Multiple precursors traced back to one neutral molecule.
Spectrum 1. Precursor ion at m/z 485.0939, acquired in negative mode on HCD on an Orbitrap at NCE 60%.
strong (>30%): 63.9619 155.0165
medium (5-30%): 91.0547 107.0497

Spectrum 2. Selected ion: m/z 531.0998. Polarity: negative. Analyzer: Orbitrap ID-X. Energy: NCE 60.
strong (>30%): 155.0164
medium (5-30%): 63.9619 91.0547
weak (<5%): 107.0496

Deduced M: 486.1012 from 485.0939 as [M-H]-, 486.1016 from 531.0998 as [M+HCOO]-.
{"formula": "C24H23ClN2O5S", "fragments": "from the [M-H]- precursor, 155.0165 C7H7O2S-; 107.0497 C7H7O-; 91.0547 C7H7-; 63.9619 O2S-", "smiles": "Cc1ccc(S(=O)(=O)N(CC(=O)Nc2ccc3c(c2)OCCO3)Cc2ccc(Cl)cc2)cc1"}
